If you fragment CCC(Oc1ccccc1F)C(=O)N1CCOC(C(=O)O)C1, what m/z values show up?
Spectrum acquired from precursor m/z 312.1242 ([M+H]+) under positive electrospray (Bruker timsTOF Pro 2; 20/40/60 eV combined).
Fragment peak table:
**Minor** 69.0334
**Intermediate** 83.0291 95.0296 97.0450 111.0243 140.0708 154.0870 156.1021 158.0453 172.0971 186.0765 200.0917 201.0992 266.1190
**Dominant** 86.0601 125.0403 130.0502 132.0660 153.0716 312.1243
CCS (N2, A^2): 165.1
